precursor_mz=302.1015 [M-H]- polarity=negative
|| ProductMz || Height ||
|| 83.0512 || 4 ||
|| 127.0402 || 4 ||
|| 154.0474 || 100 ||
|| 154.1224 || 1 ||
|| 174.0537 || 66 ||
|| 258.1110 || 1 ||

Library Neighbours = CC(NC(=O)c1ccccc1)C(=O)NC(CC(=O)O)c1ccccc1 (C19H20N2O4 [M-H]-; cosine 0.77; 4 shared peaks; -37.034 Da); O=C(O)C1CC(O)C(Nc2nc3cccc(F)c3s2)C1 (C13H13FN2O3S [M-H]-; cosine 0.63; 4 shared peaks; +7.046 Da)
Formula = C14H16F3NO3
Fragments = 174.0537 C8H7F3N-; 154.0474 C8H6F2N-; 127.0402 C6H7O3-; 83.0512 C5H7O-
Groups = carboxylic acid, amide, benzene ring, trifluoromethyl
Smiles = Cc1ccc(C(F)(F)F)cc1NC(=O)CC(C)(C)C(=O)O
Instrument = Bruker timsTOF Pro 2
Collision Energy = 40 eV
Ccs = 165.8
